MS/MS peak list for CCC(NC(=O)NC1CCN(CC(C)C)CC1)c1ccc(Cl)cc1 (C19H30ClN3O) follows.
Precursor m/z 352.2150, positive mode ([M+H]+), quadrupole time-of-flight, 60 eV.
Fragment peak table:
84.0821 15% C5H10N+, 89.0397 4% C7H5+, 98.0971 5% C6H12N+, 110.0972 4% C7H12N+, 125.0161 100% C7H6Cl+, 125.1205 3% C8H15N+, 127.0874 3% C6H11N2O+, 140.1441 19% C9H18N+, 183.1495 2% C10H19N2O+
